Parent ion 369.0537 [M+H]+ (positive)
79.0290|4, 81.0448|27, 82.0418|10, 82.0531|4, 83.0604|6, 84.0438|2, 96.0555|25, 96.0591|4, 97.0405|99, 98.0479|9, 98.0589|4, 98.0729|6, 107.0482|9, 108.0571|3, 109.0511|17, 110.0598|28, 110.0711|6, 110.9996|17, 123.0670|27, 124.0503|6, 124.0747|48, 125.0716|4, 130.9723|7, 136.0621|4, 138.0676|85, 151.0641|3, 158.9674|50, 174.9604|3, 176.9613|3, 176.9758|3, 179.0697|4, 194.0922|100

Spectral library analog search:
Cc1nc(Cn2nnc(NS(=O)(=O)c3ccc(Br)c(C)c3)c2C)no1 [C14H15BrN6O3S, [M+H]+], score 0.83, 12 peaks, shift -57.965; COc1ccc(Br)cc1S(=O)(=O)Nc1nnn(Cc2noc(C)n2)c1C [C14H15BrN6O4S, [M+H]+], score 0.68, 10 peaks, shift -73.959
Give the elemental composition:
C13H13ClN6O3S
Identify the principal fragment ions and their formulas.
158.9674 C6H4ClOS+, 110.9996 C6H4Cl+, 97.0405 C4H5N2O+, 96.0555 C4H6N3+, 81.0448 C4H5N2+
Putative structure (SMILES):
Cc1nc(Cn2nnc(NS(=O)(=O)c3ccc(Cl)cc3)c2C)no1
Name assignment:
4-chloro-N-{5-methyl-1-[(5-methyl-1,2,4-oxadiazol-3-yl)methyl]-1H-1,2,3-triazol-4-yl}benzene-1-sulfonamide
Which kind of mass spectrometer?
Bruker timsTOF Pro 2
Collision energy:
40 eV
CCS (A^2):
181.7
